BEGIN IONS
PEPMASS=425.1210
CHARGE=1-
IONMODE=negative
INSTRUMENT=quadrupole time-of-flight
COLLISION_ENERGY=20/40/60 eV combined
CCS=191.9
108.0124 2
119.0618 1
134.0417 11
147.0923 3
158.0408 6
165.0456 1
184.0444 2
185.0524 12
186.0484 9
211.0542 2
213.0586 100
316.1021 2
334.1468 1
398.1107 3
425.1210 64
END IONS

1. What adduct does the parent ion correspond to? [M-H]-
2. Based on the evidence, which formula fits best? C20H19FN6O2S
3. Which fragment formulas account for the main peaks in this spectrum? 213.0586 C11H6FN4-
4. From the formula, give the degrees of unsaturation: 14
5. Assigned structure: CCNS(=O)(=O)c1ccc(CNc2ccc3nnc(-c4cccc(F)c4)n3n2)cc1
